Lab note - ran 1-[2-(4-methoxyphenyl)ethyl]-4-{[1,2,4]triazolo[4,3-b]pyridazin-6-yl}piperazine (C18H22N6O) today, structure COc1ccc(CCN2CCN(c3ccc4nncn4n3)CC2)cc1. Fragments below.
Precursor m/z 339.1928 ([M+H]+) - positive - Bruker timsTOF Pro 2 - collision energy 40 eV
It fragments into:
135.081 ... 100.0, 105.070 ... 30.3, 121.054 ... 15.7, 103.054 ... 8.0, 120.057 ... 6.9, 79.055 ... 6.6, 339.192 ... 6.5, 270.160 ... 4.0, 97.076 ... 3.7, 217.120 ... 3.6, 77.039 ... 3.3, 162.078 ... 3.1
